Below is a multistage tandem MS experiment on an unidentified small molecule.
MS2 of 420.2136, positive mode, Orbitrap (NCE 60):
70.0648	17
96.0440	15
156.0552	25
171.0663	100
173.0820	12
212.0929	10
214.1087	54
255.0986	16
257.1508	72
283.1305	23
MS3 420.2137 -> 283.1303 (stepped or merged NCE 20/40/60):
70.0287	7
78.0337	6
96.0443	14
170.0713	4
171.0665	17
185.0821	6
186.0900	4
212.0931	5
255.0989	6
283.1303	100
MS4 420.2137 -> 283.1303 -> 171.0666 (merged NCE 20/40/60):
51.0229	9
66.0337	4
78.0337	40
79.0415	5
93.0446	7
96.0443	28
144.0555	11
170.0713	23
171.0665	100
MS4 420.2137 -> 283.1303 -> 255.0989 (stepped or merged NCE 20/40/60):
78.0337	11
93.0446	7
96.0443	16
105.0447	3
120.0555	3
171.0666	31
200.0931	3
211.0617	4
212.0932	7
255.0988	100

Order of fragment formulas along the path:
C22H26N7O2+ -(C8H11NO)-> C14H15N6O+ -(C5H8N2O)-> C9H7N4+
C22H26N7O2+ -(C8H11NO)-> C14H15N6O+ -(C2H4)-> C12H11N6O+
- What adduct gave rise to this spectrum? [M+H]+
- Identify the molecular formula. C22H25N7O2
- Top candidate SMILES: COc1ccc(C)cc1NC(=O)N1CCN(c2ccc(Nc3ccccn3)nn2)CC1
